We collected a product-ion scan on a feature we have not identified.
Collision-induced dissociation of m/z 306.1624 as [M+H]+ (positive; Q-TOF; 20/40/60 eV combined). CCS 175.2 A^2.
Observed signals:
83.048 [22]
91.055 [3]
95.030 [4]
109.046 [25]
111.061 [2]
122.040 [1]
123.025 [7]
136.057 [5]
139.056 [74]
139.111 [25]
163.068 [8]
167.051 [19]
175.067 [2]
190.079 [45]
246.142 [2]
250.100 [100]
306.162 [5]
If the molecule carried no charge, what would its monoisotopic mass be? 305.1540
Assignment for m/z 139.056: C8H8FO+
Parent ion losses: C4H8 (butene) to 250.100
Elemental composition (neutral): C16H20FN3O2
Ring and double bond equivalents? 8
Functional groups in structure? ester, methoxy, aniline nitrogen, benzene ring, pyrazole, aryl fluoride
2D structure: COC(=O)C(Nc1cnn(C(C)(C)C)c1)c1ccc(F)cc1
